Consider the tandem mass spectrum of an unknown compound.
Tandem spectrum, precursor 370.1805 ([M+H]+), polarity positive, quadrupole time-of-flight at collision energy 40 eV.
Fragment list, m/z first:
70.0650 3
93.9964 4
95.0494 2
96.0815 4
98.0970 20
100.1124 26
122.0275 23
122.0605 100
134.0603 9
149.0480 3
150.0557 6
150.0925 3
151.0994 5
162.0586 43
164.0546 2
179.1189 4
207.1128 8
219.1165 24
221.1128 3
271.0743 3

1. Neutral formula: C17H27N3O4S
2. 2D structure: CCN(CC(=O)Nc1ccc(OC)cc1)S(=O)(=O)N1CCCCCC1
